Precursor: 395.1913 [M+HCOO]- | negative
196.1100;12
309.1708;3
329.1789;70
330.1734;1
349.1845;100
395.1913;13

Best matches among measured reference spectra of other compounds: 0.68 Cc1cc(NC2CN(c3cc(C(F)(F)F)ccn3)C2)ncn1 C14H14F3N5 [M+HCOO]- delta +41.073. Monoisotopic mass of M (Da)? 350.1930. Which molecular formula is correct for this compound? C15H25F3N4O2. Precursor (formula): C16H26F3N4O4-. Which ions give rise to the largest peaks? 349.1845 C15H24F3N4O2-; 329.1789 C15H23F2N4O2-. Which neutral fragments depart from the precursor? CH2O2 (formic acid from the adduct) to 349.1845. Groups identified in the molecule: amide; tertiary amine; urea; piperidine; trifluoromethyl. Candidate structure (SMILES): CNC(=O)CN1CCC(NC(=O)N2CCCC(C(F)(F)F)C2)CC1. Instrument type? Bruker timsTOF Pro 2. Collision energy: 20 eV. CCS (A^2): 192.8.
